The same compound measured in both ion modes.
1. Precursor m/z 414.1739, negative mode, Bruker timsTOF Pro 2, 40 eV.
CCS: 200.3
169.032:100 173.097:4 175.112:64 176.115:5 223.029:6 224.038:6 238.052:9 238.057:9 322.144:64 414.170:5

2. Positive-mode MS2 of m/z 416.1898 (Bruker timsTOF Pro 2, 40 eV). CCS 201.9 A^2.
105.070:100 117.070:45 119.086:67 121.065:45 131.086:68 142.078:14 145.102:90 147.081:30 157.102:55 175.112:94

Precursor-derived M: 415.1812 from 414.1739 as [M-H]-; 415.1825 from 416.1898 as [M+H]+.
1. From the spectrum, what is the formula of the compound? C23H29NO4S
2. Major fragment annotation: from the [M-H]- precursor, 224.038 C10H10NO3S-; 175.112 C12H15O-; 173.097 C12H13O-; 169.032 C8H9O2S-
3. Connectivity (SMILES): c1(C2(C(=O)NC(C)c3ccc(S(=O)(=O)CC)cc3)CCOCC2)ccc(C)cc1
